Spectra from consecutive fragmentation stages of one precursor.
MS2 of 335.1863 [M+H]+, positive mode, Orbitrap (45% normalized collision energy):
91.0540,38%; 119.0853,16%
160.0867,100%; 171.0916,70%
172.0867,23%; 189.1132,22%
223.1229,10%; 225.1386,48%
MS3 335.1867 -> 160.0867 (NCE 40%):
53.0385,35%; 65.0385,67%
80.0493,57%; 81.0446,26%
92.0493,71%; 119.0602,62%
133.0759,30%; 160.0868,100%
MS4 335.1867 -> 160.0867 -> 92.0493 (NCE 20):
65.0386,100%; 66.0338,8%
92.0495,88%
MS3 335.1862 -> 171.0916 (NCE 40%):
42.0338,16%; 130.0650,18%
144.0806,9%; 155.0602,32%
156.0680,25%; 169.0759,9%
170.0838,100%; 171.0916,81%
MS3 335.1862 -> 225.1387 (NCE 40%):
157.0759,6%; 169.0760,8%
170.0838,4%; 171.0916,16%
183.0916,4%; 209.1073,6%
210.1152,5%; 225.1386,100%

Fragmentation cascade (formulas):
C20H23N4O+ -(C11H13NO)-> C9H10N3+ -(C3H4N2)-> C6H6N+
Question: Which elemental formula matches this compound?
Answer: C20H22N4O
Question: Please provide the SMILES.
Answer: n1c(C)cc2ncc3c(n12)CCN(C(=O)C(CC)c1ccccc1)C3
